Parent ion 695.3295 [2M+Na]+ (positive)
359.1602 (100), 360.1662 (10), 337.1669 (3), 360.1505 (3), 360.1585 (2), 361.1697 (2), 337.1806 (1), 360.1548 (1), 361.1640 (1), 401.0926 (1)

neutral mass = 336.1699
formula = C18H20N6O
fragments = 359.1602 C18H20N6NaO+
instrument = Bruker timsTOF Pro 2
collision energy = 20/40/60 eV combined
ccs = 263.3
